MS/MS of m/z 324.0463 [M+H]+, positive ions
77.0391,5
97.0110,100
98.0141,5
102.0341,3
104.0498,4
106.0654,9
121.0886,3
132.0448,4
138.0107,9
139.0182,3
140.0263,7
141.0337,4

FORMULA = C15H14ClNO3S
PRECURSOR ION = C15H15ClNO3S+
NAME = methyl 4-chloro-2-methyl-3-[2-(thiophen-3-yl)acetamido]benzoate
SMILES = COC(=O)c1ccc(Cl)c(NC(=O)Cc2ccsc2)c1C
INSTRUMENT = Bruker timsTOF Pro 2
COLLISION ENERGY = 60 eV
CCS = 171.9
